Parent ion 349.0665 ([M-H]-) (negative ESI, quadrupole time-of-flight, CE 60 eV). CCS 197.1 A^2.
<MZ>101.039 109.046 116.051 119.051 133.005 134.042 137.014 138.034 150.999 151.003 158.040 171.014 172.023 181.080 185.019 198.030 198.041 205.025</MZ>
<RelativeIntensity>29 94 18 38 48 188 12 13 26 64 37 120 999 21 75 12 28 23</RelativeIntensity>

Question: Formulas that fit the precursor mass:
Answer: C16H15FN2O4S (+0.3 ppm), C14H17F2O6P (+2.0 ppm), C12H19F4O3PS (+2.6 ppm), C9H20FN2O7PS (+7.1 ppm); 126 CHNOPSFCl formulas within 10 ppm
Question: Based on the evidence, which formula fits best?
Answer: C16H15FN2O4S
Question: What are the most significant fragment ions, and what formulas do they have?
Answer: 172.023 C10H6NS-, 109.046 C7H6F-
Question: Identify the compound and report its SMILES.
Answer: O=C(O)C1CN(C(=O)c2csc(Cc3ccccc3F)n2)CCO1
